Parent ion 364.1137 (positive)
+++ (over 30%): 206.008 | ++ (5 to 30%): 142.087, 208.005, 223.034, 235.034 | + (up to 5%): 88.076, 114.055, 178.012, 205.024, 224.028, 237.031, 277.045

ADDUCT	[M+H]+
NEUTRAL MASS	363.1053
FORMULA	C17H18FN3O3S
PRECURSOR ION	C17H19FN3O3S+
RDBE	10
GROUPS	amide; benzene ring; morpholine; thiazole; aryl fluoride
SMILES	O=C(NCCC(=O)N1CCOCC1)c1csc(-c2ccccc2F)n1
NAME	2-(2-fluorophenyl)-N-[3-(morpholin-4-yl)-3-oxopropyl]-1,3-thiazole-4-carboxamide
INSTRUMENT	Bruker timsTOF Pro 2
COLLISION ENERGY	40 eV
CCS	188.7
